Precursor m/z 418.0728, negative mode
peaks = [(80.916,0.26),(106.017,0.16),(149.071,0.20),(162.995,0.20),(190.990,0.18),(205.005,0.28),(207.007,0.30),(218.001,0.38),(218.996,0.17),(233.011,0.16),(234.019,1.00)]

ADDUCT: [M+Cl]-
NEUTRAL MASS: 383.1037
CANDIDATE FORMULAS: C20H18ClN3O3 (-0.7 ppm), C9H23ClFN5O6S (-2.0 ppm), C21H13F4N3 (-3.0 ppm); 66 CHNOPSFCl formulas within 5 ppm
FORMULA: C20H18ClN3O3
RDBE: 13
GROUPS: amide, methoxy, aniline nitrogen, benzene ring, furan, aryl chloride
SMILES: COc1ccc(-c2ccc(C=NNC(=O)CNc3ccccc3)o2)cc1Cl
INSTRUMENT: Orbitrap ID-X
COLLISION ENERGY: NCE 60
